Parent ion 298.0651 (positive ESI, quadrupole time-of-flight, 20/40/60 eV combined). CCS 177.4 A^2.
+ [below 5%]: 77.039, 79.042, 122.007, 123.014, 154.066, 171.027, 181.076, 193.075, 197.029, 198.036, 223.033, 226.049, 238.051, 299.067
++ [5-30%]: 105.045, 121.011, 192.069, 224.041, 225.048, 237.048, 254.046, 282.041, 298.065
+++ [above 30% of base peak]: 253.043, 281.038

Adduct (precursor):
[M+H]+
Which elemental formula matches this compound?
C15H11N3O2S
Compound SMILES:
NC(=O)c1cc(-c2csc(-c3cccnc3)n2)ccc1O
